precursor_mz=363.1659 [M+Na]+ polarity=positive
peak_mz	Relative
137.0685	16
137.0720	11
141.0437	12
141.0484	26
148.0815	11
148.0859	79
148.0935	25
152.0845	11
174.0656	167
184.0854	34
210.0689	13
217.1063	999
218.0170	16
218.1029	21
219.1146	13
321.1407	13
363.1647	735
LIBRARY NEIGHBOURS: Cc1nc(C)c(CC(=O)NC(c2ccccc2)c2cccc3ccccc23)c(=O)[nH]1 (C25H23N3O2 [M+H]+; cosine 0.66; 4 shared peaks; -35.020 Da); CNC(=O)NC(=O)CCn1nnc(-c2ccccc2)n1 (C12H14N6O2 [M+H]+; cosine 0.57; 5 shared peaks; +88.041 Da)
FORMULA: C16H20N8O
FRAGMENTS: 217.1063 C9H14N4NaO+
RDBE: 11
SMILES: CC(NC(=O)NCCCn1cccn1)c1nnnn1-c1ccccc1
INSTRUMENT: Bruker timsTOF Pro 2
COLLISION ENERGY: 20 eV
CCS: 183.9
